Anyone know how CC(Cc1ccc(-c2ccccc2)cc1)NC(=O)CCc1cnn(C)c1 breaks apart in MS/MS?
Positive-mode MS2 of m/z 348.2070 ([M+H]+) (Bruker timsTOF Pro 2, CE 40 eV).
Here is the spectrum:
{"peak_list": {"95.0609": [22, "C5H7N2+"], "137.0715": [4, "C7H9N2O+"], "165.0704": [4, "C13H9+"], "166.0771": [2, "C13H10+"], "167.0862": [100, "C13H11+"], "180.0936": [3, "C14H12+"], "193.1017": [4, "C15H13+"], "195.1174": [18, "C15H15+"]}}
CCS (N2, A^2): 177.7
